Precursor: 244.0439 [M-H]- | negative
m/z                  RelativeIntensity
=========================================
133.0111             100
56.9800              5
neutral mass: 245.0510
formula: C13H11NO2S
smiles: O=C(O)c1sc(C2CC2)nc1-c1ccccc1
name: 2-cyclopropyl-4-phenyl-1,3-thiazole-5-carboxylic acid
instrument: Orbitrap ID-X
collision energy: NCE 60
